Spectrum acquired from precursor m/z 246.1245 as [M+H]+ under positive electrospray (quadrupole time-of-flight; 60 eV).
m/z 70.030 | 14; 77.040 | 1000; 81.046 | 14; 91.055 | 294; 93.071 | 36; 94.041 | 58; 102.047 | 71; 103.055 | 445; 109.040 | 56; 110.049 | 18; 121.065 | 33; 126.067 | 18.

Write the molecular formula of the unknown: C13H15N3O2. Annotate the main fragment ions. 103.055 C8H7+, 91.055 C7H7+, 77.040 C6H5+. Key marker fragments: 91.055 = benzyl/tropylium; 77.040 = phenyl. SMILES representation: O(C)c1ccnc(NCCc2ccccc2O)n1.
